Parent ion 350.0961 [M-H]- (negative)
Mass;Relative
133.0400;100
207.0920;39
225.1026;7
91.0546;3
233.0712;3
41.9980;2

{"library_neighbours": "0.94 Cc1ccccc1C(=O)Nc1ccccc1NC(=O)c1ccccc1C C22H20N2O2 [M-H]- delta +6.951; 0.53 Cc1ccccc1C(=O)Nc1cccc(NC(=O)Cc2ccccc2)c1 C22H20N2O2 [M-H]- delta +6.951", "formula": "C19H17N3O2S", "rdbe": "13", "smiles": "C(=O)(Nc1cccs1)Nc1ccccc1NC(=O)c1ccccc1C", "instrument": "Orbitrap ID-X", "collision_energy": "NCE 60%"}
